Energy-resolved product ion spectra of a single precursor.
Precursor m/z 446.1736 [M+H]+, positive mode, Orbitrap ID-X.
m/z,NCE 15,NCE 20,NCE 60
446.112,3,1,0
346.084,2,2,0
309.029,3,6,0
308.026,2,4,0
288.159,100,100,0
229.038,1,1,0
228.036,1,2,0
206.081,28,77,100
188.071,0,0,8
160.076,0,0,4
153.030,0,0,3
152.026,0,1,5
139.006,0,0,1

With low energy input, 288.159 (C17H22NO3+) is the prominent product ion; with high energy input, 206.081 (C11H12NO3+) is.
Q: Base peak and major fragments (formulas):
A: 288.159 C17H22NO3+; 206.081 C11H12NO3+
Q: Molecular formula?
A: C24H28ClNO5
Q: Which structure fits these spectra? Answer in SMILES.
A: COc1cc(C2C(C(=O)OC3CCCCC3)=C(C)NC3=C2C(=O)CCC3)cc(Cl)c1O
